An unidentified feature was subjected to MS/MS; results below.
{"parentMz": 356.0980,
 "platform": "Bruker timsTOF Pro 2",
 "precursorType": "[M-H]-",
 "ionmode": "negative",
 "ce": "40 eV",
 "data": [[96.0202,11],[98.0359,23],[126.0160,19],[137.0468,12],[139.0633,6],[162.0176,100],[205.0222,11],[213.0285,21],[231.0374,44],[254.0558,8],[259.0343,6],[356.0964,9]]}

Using [M-H]-, the arithmetic 356.0980 + 1.0073 gives 357.1053 Da for M.
Of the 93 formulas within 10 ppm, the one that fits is C14H14F3N5O3 (+1.1 ppm, RDBE 9).
How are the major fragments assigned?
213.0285 C9H4F3N2O-, loss of C5H9N3O2
162.0176 C6H3F3NO-, loss of C8H10N4O2
137.0468 C5H5N4O-, loss of C9H8F3NO2
126.0160 C6H2F2N-, loss of C8H11FN4O3
98.0359 C3H4N3O-, loss of C11H9F3N2O2
Give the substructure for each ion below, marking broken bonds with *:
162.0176 *Oc1nc(C(F)(F)F)ccc1*
137.0468 *N1CCn2c(n[nH]c2=O)C1
Solution: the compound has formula C14H14F3N5O3 and SMILES CCOc1nc(C(F)(F)F)ccc1C(=O)N1CCn2c(n[nH]c2=O)C1.
